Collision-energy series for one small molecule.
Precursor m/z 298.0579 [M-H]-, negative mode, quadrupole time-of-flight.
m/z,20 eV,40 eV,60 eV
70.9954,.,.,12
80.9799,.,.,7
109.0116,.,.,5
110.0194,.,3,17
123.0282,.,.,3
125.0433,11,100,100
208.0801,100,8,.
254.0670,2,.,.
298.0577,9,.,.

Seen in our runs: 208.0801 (C11H14NOS-) tops the low-energy scan, 125.0433 (C7H9S-) tops the high-energy scan.
FRAGMENTS	208.0801 C11H14NOS-, 125.0433 C7H9S-, 110.0194 C6H6S-, 70.9954 C3H3S-
FORMULA	C13H17NO3S2
SMILES	CCc1sc(C(=O)NC2(C(=O)O)CCSC2)cc1C
